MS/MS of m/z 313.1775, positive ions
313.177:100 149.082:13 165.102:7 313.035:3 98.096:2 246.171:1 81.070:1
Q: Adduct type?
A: [M+H]+
Q: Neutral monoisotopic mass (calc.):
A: 312.1699
Q: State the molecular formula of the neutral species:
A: C16H20N6O
Q: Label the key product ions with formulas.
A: 165.102 C9H13N2O+, 149.082 C7H9N4+
Q: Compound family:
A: Piperidines / N-acylpiperidines
Q: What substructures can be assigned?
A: amide, nitrile, piperidine, pyrimidine
Q: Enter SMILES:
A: CC1CCN(C(=O)CC#N)CC1N(C)c1ncnc2[nH]ccc12
Q: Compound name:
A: Tofacitinib
Q: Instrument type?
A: Orbitrap ID-X
Q: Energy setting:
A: 20% (normalized)
